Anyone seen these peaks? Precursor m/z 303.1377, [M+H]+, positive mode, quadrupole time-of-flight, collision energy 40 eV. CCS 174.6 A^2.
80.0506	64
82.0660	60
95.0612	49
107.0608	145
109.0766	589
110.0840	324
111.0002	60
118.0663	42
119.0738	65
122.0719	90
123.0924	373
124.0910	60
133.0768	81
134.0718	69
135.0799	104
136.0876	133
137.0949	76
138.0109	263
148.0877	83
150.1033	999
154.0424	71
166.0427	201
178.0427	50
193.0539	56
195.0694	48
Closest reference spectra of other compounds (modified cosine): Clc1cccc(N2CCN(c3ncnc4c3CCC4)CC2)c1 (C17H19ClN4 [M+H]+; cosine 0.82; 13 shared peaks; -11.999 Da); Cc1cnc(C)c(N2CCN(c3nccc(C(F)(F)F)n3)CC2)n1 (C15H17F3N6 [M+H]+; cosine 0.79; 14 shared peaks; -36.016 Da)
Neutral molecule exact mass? 302.1298
Possible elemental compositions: C13H19F5O2 (-0.3 ppm), C11H16F2N6O2 (+0.5 ppm), C16H19ClN4 (+2.0 ppm), C13H22F4OS (-7.7 ppm); 41 CHNOPSFCl formulas within 10 ppm
Give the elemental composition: C16H19ClN4
Assign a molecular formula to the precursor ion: C16H20ClN4+
Anyone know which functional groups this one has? aniline nitrogen; benzene ring; piperazine; aryl chloride
Suggested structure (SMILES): Cc1cnc(C)c(N2CCN(c3cccc(Cl)c3)CC2)n1
